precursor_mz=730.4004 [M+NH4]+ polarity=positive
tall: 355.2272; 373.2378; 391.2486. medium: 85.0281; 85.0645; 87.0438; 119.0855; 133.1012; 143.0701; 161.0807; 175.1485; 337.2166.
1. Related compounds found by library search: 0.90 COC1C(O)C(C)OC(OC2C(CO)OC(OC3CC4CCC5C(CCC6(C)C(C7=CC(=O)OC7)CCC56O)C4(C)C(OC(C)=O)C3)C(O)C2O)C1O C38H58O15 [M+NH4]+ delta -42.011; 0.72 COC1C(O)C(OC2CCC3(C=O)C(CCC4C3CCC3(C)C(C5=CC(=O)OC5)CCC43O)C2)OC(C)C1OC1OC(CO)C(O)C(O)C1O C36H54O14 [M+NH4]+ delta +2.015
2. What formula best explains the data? C36H56O14
3. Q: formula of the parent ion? C36H60NO14+
4. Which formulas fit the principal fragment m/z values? 391.2486 C23H35O5+, 373.2378 C23H33O4+, 355.2272 C23H31O3+, 175.1485 C13H19+, 161.0807 C7H13O4+, 143.0701 C7H11O3+, 87.0438 C4H7O2+, 85.0645 C5H9O+
5. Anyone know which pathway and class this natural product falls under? Terpenoids / Steroids / Cardenolides
6. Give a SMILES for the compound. COC1C(O)C(OC2CC(O)C3(C)C(CCC4C3CCC3(C)C(C5=CC(=O)OC5)CCC43O)C2)OC(C)C1OC1OC(CO)C(O)C(O)C1O
7. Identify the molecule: Acobioside a
8. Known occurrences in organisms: Acokanthera oblongifolia
9. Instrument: Orbitrap ID-X
10. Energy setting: merged NCE 15/20/60
